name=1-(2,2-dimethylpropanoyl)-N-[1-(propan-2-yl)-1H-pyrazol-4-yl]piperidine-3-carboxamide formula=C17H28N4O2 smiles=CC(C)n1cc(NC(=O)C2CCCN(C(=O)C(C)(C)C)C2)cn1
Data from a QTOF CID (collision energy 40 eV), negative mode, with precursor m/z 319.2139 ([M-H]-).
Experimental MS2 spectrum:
# faint [below 5%]
81.034 [C5H5O-], 124.089 [C6H10N3-]
# moderate [5-30%]
99.082 [C6H11O-], 100.077 [C5H10NO-], 101.061, 108.021 [C4H2N3O-], 168.140 [C10H18NO-], 206.130 [C11H16N3O-], 319.214 [C17H27N4O2-]
# intense [above 30% of base peak]
126.093 [C7H12NO-]
